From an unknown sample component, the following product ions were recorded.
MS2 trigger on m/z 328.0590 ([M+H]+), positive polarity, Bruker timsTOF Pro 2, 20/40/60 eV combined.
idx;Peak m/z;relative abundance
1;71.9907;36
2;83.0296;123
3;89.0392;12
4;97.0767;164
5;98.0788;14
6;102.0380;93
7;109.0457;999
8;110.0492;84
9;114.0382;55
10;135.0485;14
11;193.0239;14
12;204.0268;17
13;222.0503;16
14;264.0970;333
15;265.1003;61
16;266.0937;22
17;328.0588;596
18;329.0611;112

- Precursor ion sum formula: C13H15FN3O2S2+
- Which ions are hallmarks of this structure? 109.0457 = fluorobenzyl
- Formula: C13H14FN3O2S2
- Functional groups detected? aniline nitrogen, benzene ring, pyrrolidine, aryl fluoride
- Enter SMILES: O=S(=O)(Cc1cccc(F)c1)c1nnc(N2CCCC2)s1
- Name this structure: 2-[(3-fluorophenyl)methanesulfonyl]-5-(pyrrolidin-1-yl)-1,3,4-thiadiazole
